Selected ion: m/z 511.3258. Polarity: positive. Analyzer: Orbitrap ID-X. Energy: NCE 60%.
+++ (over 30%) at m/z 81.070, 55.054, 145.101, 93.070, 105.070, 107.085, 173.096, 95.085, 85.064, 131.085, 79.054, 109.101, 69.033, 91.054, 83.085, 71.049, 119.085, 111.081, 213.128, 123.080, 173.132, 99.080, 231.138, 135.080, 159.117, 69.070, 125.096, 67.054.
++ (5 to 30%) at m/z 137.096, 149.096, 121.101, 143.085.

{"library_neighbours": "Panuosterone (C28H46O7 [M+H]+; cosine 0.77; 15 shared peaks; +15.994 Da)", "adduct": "[M+H]+", "candidate_formulas": "C22H47N4O7P (+0.6 ppm), C28H46O8 (-1.5 ppm), C24H42F4N4O3 (-1.5 ppm); 56 CHNOPSFCl formulas within 5 ppm", "formula": "C28H46O8", "fragments": "173.096 C12H13O+, 145.101 C11H13+, 107.085 C8H11+, 105.070 C8H9+, 95.085 C7H11+, 93.070 C7H9+, 81.070 C6H9+, 55.054 C4H7+", "rdbe": "6"}
